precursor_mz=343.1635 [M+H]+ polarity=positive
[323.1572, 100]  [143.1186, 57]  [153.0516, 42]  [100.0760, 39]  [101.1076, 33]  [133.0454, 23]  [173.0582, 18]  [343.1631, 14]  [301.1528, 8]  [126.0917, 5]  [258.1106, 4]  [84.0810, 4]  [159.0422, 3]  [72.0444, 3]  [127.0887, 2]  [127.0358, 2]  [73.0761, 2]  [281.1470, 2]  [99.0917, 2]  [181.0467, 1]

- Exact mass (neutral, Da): 342.1555
- Write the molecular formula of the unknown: C17H21F3N2O2
- Can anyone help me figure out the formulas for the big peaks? 323.1572 C17H21F2N2O2+, 301.1528 C15H20F3N2O+, 258.1106 C13H15F3NO+, 173.0582 C9H8F3+, 143.1186 C7H15N2O+, 126.0917 C7H12NO+, 101.1076 C5H13N2+, 100.0760 C5H10NO+
- What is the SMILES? CC(=O)N1CCCN(C(=O)CCc2ccc(C(F)(F)F)cc2)CC1
- Which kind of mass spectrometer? Bruker timsTOF Pro 2
- Energy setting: stepped 20/40/60 eV
- Collision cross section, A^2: 164.7
